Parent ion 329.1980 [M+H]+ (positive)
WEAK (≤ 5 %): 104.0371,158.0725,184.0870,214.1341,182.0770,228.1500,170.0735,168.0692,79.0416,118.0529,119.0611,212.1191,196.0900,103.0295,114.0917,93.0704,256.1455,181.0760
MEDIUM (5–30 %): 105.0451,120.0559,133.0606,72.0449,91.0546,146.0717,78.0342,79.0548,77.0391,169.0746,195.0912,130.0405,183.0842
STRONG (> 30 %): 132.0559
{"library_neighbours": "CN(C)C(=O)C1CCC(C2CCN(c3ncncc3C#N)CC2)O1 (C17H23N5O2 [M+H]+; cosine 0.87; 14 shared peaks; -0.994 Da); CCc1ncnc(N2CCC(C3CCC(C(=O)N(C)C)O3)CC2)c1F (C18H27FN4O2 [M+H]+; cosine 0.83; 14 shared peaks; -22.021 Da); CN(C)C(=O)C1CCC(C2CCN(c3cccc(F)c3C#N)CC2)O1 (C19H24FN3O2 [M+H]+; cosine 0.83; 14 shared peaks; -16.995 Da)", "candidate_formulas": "C10H26ClFN8O (+1.6 ppm), C18H24N4O2 (+2.4 ppm), C15H28ClF3N2 (+4.3 ppm); 30 CHNOPSFCl formulas within 10 ppm", "formula": "C18H24N4O2", "rdbe": "9", "smiles": "CN(C)C(=O)C1CCC(C2CCN(c3ccncc3C#N)CC2)O1", "instrument": "Bruker timsTOF Pro 2", "collision_energy": "60 eV", "ccs": "176.6"}
